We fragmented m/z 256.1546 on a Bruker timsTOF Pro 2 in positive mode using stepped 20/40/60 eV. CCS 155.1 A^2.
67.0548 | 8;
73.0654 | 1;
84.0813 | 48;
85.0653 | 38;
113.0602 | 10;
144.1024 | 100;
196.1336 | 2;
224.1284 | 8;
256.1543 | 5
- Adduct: [M+H]+
- Candidate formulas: C13H21NO4 (+1.0 ppm), C11H23F2NOS (+1.9 ppm), C14H22FNS (+6.4 ppm); 8 CHNOPSFCl formulas within 10 ppm
- Empirical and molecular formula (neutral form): C13H21NO4
- Double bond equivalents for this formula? 4
- Inferred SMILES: COC(=O)C(C)N(C(=O)C1CCOCC1)C1CC1
